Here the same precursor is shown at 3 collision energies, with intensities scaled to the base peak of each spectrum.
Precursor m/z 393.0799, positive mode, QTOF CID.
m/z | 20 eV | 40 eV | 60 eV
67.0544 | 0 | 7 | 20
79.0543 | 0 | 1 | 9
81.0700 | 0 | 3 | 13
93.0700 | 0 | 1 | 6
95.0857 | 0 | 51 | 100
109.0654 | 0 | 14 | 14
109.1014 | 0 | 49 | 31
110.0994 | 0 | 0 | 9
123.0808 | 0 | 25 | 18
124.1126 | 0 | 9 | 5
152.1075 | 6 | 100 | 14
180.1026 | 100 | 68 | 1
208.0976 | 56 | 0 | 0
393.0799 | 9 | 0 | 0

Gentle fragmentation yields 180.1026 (C10H14NO2+) as the main ion, while stronger fragmentation makes 95.0857 (C7H11+) the main ion.
- Give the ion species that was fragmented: [M+H]+
- For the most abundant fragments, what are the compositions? 208.0976 C11H14NO3+, 180.1026 C10H14NO2+, 152.1075 C9H14NO+, 123.0808 C8H11O+, 109.1014 C8H13+, 109.0654 C7H9O+, 95.0857 C7H11+, 81.0700 C6H9+
- Formula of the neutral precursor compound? C18H21BrN2O3
- In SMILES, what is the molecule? Cc1ccc(NC(=O)CN2C(=O)CC3(CCCCC3)C2=O)cc1Br
